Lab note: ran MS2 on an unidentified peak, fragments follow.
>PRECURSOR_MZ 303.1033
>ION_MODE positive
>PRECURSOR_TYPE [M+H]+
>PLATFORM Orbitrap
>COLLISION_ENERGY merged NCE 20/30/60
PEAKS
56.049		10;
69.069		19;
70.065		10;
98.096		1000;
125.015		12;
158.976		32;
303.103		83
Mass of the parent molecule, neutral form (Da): 302.0953. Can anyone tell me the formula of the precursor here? C14H21Cl2N2O+. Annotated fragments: 158.976 C7H5Cl2+; 98.096 C6H12N+. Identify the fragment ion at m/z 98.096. C6H12N+. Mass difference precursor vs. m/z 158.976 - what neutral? C7H16N2O. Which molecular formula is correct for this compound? C14H20Cl2N2O. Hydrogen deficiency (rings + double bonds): 5. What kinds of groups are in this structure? methoxy, secondary amine, benzene ring, piperidine, aryl chloride. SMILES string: COc1c(Cl)cc(Cl)cc1CNCC1CCNCC1.
